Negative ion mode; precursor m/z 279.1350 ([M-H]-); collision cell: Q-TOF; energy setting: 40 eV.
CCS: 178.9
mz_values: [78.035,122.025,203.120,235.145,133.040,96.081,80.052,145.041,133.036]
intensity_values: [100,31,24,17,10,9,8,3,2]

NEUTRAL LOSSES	CO2 (carbon dioxide) to 235.145
FORMULA	C14H20N2O4
SMILES	N(CC(OC)C(C)(C)C)C(=O)c1ccnc(C(=O)O)c1
